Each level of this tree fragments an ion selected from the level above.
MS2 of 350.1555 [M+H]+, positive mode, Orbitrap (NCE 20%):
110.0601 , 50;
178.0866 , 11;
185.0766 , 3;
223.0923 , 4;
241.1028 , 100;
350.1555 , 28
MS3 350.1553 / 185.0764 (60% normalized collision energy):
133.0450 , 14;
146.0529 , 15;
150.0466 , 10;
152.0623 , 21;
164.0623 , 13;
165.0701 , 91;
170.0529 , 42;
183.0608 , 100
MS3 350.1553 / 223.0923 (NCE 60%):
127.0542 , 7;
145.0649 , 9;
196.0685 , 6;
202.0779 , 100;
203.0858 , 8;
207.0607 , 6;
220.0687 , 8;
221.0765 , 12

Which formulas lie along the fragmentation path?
C22H21FNO2+, minus C9H11NO2 gives C13H10F+
C22H21FNO2+, minus C6H9NO2 gives C16H12F+
formula: C22H20FNO2
smiles: O=C(CCCc1ccc(-c2ccccc2F)cc1)Nc1ccc(O)cc1
name: CMPD1
